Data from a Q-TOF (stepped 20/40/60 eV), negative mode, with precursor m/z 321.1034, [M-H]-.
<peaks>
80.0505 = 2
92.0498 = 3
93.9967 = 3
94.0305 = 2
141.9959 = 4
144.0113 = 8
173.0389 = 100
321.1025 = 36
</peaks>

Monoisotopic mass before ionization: 322.1100. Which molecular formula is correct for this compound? C14H18N4O3S. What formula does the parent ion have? C14H17N4O3S-. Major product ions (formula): 173.0389 C6H9N2O2S-; 144.0113 C5H6NO2S-; 141.9959 C5H4NO2S-; 93.9967 CH4NO2S-. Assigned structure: CNS(=O)(=O)c1cc(C(=O)NCCc2cccnc2)n(C)c1.
